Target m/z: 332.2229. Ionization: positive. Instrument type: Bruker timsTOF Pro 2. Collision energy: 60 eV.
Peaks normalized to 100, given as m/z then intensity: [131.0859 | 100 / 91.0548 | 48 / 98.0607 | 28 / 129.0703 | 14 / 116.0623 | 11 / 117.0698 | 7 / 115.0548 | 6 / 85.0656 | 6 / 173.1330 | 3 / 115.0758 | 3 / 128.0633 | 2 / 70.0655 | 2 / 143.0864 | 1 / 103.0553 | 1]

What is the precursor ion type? [M+H]+
Formulas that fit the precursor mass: C13H29N7OS (+0.6 ppm), C17H30FNO4 (-0.8 ppm), C20H29NO3 (+2.7 ppm), C14H30N5O2P (+5.8 ppm), C17H33NO3S (-7.5 ppm); 12 CHNOPSFCl formulas within 10 ppm
Formula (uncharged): C20H29NO3
Major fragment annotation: 131.0859 C10H11+, 129.0703 C10H9+, 117.0698 C9H9+, 116.0623 C9H8+, 115.0548 C9H7+, 98.0607 C5H8NO+, 91.0548 C7H7+, 85.0656 C5H9O+
Suggested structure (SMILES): COC1(C(=O)NC2CCCc3ccc(C(C)C)cc32)CCOCC1
